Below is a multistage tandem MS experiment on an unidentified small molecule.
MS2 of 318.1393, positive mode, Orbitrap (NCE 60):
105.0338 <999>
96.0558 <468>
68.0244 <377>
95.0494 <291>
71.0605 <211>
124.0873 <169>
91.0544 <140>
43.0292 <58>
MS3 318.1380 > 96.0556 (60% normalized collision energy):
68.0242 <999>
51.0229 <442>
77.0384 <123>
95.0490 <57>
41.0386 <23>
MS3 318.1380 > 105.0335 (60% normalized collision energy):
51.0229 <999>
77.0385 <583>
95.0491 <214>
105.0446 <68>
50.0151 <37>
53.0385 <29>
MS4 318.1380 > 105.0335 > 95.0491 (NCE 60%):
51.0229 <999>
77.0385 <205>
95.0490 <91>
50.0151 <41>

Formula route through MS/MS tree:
C15H20N5OS+ -(C8H15N5S)-> C7H5O+
{"adduct": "[M+H]+", "formula": "C15H19N5OS", "smiles": "CCNc1nc(NCC)nc(SCC(=O)c2ccccc2)n1"}
